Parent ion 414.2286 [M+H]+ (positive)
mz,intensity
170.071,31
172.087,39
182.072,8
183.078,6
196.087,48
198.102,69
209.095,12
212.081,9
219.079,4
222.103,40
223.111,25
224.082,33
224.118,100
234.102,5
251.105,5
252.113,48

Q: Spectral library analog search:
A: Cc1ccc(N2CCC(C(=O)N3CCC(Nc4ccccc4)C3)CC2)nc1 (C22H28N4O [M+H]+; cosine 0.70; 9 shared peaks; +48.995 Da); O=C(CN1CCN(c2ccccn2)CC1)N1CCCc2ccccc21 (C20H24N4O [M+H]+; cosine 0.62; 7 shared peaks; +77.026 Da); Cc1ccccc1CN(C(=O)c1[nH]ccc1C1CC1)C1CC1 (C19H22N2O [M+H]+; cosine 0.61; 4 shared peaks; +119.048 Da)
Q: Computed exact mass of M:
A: 413.2216
Q: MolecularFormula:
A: C25H27N5O
Q: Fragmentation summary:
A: 252.113 C15H14N3O+, 224.118 C14H14N3+, 222.103 C14H12N3+, 198.102 C12H12N3+, 196.087 C12H10N3+
Q: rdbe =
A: 15
Q: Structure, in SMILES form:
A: O=C(c1cccc(-c2nccnc2N2CCCC2)c1)N1CCN(c2ccccc2)CC1
Q: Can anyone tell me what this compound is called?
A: 2-[3-(4-PHENYLPIPERAZINE-1-CARBONYL)PHENYL]-3-(PYRROLIDIN-1-YL)PYRAZINE
Q: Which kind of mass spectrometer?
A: Orbitrap ID-X
Q: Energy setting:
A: NCE 60
